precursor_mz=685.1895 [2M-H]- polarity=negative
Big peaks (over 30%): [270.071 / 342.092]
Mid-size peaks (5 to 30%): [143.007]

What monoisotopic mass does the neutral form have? 343.0987
Composition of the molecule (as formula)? C16H19ClFNO4
What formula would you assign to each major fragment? 143.007 C7H5ClF-
Rings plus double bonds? 7
Identify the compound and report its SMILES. Cc1cc(C(=O)N(CCC(=O)O)C2CCOCC2)c(Cl)cc1F
MS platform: Bruker timsTOF Pro 2
Energy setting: stepped 20/40/60 eV
CCS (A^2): 247.4
